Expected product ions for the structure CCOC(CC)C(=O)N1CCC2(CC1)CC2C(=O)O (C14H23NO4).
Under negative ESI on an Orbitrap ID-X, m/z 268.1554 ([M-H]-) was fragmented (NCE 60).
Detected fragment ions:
**MEDIUM [5 to 30%]** 41.9981, 45.0341, 67.0184, 69.0343, 102.0555
**LARGE [over 30%]** 41.0028, 43.0185, 57.0341
